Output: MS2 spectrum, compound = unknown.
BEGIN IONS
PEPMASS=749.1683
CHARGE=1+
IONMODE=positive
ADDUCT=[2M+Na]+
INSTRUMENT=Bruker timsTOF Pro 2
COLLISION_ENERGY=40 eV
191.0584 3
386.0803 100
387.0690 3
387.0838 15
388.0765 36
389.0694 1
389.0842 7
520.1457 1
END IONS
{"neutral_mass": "363.0898", "precursor_ion": "C32H30Cl2F2N10NaO4+", "formula": "C16H15ClFN5O2", "rdbe": "11", "smiles": "CN(Cc1c(F)cccc1Cl)C(=O)Cn1cnc2c(cnn2C)c1=O"}
